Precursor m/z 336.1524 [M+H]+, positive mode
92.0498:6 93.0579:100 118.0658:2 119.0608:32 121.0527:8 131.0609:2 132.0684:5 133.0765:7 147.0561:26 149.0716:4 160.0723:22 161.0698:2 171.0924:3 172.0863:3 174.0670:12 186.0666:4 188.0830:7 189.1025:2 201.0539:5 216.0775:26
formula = C17H19F2N3O2
smiles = Cc1cc(-c2nc(C(=O)N(CC(F)F)CC3CCC3)co2)ccn1
instrument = Bruker timsTOF Pro 2
collision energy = 60 eV
ccs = 184.2
